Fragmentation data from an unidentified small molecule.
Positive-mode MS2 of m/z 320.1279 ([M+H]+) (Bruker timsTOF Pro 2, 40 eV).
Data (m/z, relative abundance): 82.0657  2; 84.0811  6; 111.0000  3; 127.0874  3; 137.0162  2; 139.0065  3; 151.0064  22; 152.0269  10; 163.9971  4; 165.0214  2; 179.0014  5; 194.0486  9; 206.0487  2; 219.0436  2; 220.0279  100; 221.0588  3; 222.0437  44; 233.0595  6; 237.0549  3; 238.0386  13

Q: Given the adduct [M+H]+, what is the neutral mass? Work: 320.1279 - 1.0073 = 319.1206 Da.
49 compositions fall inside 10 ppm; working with C15H18ClN5O (+2.0 ppm; RDBE 9).
Annotated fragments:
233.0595 C11H10ClN4+, loss of C4H9NO
222.0437 C10H9ClN3O+, loss of C5H10N2
220.0279 C10H7ClN3O+, loss of C5H12N2
194.0486 C9H9ClN3+, loss of C6H10N2O
111.0000 C6H4Cl+, loss of C9H15N5O
84.0811 C5H10N+, loss of C10H9ClN4O
Portions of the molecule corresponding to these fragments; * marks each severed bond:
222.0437 *C(=O)c1nc(C)n(-c2ccccc2Cl)n1
220.0279 *C(=O)c1nc(C)n(-c2ccccc2Cl)n1
194.0486 *c1nc(C)n(-c2ccccc2Cl)n1
111.0000 *c1ccccc1Cl
Candidate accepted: Cc1nc(C(=O)N2CCC(CN)C2)nn1-c1ccccc1Cl, C15H18ClN5O.
